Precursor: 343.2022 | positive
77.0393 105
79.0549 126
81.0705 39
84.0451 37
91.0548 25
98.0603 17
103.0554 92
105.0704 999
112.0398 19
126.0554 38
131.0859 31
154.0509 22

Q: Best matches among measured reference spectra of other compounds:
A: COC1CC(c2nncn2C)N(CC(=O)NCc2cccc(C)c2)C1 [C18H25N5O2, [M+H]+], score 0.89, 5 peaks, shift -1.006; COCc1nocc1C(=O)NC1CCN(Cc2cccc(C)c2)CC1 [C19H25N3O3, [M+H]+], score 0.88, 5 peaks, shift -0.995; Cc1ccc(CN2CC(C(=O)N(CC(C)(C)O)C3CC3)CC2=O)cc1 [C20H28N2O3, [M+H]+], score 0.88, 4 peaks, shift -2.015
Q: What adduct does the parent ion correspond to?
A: [M+H]+
Q: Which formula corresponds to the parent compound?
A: C20H26N2O3
Q: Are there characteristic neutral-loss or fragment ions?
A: 77.0393 = phenyl
Q: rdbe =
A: 9
Q: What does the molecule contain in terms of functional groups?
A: amide; imide; benzene ring
Q: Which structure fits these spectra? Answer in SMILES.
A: C1(CNC(=O)CCN2C(=O)CCC2=O)(c2cccc(C)c2)CCCC1
Q: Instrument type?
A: Bruker timsTOF Pro 2
Q: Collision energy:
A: 60 eV
Q: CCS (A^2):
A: 186.6
